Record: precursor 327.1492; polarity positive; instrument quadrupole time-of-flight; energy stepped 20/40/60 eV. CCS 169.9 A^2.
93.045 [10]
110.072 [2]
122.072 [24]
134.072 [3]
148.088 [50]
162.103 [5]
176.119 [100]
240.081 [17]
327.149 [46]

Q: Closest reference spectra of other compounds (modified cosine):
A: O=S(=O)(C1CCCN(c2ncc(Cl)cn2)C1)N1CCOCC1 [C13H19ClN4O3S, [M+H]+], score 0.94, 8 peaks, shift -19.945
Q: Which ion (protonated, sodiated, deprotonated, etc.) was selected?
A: [M+H]+
Q: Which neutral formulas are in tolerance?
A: C14H22N4O3S (+2.0 ppm), C21H23ClO (-5.6 ppm), C13H25Cl2FN4 (-6.5 ppm); 43 CHNOPSFCl formulas within 10 ppm
Q: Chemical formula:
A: C14H22N4O3S
Q: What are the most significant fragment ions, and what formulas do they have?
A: 240.081 C10H14N3O2S+, 176.119 C10H14N3+, 148.088 C8H10N3+, 122.072 C6H8N3+, 93.045 C5H5N2+
Q: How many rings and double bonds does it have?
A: 6
Q: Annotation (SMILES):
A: Cc1ccnc(N2CCCC(S(=O)(=O)N3CCOCC3)C2)n1
